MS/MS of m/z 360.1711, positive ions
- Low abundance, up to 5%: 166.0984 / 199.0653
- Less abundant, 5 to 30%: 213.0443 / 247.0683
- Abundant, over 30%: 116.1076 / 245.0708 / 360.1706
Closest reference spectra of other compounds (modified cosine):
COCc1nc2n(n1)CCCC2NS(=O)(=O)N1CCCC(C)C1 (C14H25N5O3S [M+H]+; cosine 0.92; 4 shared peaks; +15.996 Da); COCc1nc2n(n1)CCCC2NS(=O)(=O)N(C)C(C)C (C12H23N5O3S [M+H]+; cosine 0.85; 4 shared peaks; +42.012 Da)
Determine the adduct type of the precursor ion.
[M+H]+
Formula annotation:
C14H25N5O4S
Which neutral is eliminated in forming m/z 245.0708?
C6H13NO
Structure, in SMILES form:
C(OC)c1nc2n(n1)CCCC2NS(=O)(=O)N1CC(C)OC(C)C1
MS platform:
Bruker timsTOF Pro 2
Energy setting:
20 eV
Collision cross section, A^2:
185.3
